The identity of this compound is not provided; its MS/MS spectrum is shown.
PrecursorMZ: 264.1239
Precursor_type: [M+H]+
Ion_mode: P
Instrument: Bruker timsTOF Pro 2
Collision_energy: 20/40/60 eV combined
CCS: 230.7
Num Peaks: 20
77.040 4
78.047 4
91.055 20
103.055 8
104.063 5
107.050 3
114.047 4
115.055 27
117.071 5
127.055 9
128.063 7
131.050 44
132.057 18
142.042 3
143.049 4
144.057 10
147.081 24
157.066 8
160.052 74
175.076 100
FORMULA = C14H17NO4
GROUPS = carboxylic acid, amide, methoxy, benzene ring
SMILES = COc1ccccc1C1CC1C(=O)NC(C)C(=O)O
NAME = (2R)-2-{[2-(2-methoxyphenyl)cyclopropyl]formamido}propanoic acid
